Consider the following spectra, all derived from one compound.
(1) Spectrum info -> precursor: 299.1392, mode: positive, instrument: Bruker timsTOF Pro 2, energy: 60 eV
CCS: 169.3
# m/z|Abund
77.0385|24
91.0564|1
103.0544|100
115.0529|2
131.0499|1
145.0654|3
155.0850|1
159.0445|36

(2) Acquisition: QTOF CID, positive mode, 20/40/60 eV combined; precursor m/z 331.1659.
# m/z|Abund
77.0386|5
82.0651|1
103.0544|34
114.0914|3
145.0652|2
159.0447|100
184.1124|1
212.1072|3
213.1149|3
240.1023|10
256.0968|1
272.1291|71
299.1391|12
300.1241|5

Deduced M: 330.1581 from 299.1392 as [M+H-CH3OH]+, 330.1586 from 331.1659 as [M+H]+.
FORMULA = C18H22N2O4
FRAGMENTS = from the [M+H]+ precursor, 299.1391 C17H19N2O3+; 272.1291 C16H18NO3+; 240.1023 C15H14NO2+; 159.0447 C10H7O2+; 103.0544 C8H7+
SMILES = CNC(=O)C1(COC)CCCN1C(=O)c1cc2cccc(C)c2o1
NAME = 2-(methoxymethyl)-N-methyl-1-(7-methyl-1-benzofuran-2-carbonyl)pyrrolidine-2-carboxamide
